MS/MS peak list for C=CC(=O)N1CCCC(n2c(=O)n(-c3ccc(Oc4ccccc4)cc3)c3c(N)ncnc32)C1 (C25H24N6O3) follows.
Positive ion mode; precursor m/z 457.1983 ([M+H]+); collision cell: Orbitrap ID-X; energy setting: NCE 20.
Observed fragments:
strong (>30%): 457.1975 [C25H25N6O3+] 138.0909 [C8H12NO+]
medium (5-30%): 320.1141 [C17H14N5O2+] 84.0803 [C5H10N+]
